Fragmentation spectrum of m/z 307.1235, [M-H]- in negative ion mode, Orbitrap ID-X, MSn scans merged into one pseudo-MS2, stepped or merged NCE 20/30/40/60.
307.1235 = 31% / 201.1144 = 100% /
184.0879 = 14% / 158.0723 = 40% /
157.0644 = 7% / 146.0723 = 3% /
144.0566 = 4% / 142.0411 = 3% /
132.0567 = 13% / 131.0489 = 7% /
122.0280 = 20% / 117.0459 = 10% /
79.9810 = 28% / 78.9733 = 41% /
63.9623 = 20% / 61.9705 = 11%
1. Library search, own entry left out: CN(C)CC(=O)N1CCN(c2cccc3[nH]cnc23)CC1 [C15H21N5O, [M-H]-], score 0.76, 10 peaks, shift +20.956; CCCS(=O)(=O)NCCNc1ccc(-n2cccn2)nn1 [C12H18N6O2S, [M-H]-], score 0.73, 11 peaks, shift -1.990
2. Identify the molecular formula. C14H20N4O2S
3. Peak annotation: 201.1144 C11H13N4-; 158.0723 C9H8N3-; 79.9810 H2NO2S-; 78.9733 HNO2S-; 63.9623 O2S-
4. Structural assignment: CCCS(=O)(=O)N1CCN(c2nc3ccccc3[nH]2)CC1
